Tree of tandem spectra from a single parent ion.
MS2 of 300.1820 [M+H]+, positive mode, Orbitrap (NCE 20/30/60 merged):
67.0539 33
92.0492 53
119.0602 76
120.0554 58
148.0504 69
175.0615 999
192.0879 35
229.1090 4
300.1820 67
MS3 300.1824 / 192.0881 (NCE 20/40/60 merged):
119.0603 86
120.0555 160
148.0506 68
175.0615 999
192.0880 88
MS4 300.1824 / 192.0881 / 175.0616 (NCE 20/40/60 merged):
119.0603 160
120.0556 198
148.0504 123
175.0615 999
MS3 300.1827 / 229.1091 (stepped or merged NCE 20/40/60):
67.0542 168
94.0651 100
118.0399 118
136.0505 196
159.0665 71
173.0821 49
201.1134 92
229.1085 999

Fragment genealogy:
C16H22N5O+, minus C8H12 gives C8H10N5O+, minus H3N gives C8H7N4O+
C16H22N5O+, minus C4H9N gives C12H13N4O+
FORMULA: C16H21N5O
SMILES: Cn1ccc(-c2[nH]ncc2C(=O)NC2CC23CCCCC3)n1
